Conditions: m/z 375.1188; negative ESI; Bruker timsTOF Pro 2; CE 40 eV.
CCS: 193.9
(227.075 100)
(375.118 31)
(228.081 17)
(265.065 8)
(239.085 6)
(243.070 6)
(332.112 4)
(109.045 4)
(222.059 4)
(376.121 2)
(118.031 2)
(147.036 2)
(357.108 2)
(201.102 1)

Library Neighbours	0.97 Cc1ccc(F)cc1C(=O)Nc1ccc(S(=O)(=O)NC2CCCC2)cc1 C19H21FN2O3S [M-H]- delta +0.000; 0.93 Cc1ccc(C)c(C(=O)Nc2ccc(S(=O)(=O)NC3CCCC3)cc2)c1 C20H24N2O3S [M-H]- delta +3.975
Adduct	[M-H]-
Formula	C19H21FN2O3S
Precursor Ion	C19H20FN2O3S-
Name	N-[4-(cyclopentylsulfamoyl)phenyl]-4-fluoro-2-methylbenzamide
Smiles	C1CCC(NS(=O)(=O)c2ccc(NC(=O)c3ccc(F)cc3C)cc2)C1
